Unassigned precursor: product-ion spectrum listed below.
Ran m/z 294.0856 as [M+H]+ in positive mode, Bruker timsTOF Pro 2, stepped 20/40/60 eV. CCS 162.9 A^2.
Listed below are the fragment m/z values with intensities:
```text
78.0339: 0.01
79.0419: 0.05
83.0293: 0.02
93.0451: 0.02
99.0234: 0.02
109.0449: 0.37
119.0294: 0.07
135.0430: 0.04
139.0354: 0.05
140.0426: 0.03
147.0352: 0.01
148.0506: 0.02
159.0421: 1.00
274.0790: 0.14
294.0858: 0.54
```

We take [M+H]+, so the intact neutral weighs 294.0856 - 1.0073 = 293.0783 Da.
formula_candidates=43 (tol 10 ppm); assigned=C14H10F3N3O; error=+2.5 ppm; rdbe=10
Fragment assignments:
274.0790 C14H10F2N3O+, loss of hydrogen fluoride (FH)
159.0421 C8H6F3+, loss of C6H5N3O
139.0354 C8H5F2+, loss of C6H6FN3O
119.0294 C8H4F+, loss of C6H7F2N3O
109.0449 C7H6F+, loss of C7H5F2N3O
Hence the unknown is FC(F)(F)c1cccc(COc2nnc3ccccn23)c1, corresponding to C14H10F3N3O.
